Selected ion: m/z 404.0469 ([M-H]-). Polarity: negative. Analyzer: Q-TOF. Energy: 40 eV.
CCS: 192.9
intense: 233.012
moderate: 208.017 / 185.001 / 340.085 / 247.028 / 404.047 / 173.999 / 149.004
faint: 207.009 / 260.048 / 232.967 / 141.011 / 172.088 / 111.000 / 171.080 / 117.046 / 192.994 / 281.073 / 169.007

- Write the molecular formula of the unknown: C18H16ClN3O4S
- Can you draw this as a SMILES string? COC(=O)c1ccc(S(=O)(=O)Nc2cc(C)nn2-c2ccccc2)cc1Cl
- Assigned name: methyl 2-chloro-4-[(3-methyl-1-phenyl-1H-pyrazol-5-yl)sulfamoyl]benzoate
